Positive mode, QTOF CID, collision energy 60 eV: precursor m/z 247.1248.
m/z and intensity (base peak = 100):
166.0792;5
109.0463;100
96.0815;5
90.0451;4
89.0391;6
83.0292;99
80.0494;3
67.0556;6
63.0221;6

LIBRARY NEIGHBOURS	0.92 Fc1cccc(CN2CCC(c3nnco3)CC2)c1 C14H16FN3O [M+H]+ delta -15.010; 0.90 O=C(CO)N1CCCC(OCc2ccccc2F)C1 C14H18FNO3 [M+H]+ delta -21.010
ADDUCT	[M+H]+
FORMULA	C14H15FN2O
GROUPS	amide; nitrile; benzene ring; aryl fluoride
SMILES	N#CC1(C(=O)NCc2ccc(F)cc2)CCCC1
